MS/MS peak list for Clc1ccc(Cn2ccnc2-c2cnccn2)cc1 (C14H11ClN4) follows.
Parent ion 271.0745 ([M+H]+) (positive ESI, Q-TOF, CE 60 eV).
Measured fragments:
72.985 4
89.039 47
99.000 30
125.016 100
CCS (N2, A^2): 159.7
